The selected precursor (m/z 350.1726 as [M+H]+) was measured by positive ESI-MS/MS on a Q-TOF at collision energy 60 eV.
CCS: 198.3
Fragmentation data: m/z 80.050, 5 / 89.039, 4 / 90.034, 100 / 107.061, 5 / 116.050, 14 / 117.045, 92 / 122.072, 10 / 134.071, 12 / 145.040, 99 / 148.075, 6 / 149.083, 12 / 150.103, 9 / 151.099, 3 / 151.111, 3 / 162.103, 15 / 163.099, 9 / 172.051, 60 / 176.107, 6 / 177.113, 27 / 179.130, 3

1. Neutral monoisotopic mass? 349.1651
2. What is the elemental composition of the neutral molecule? C18H19N7O
3. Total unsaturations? 13
4. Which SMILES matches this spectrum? CCNc1cc2c(nn1)CCN(C(=O)c1ccc(-n3cnnc3)cc1)C2
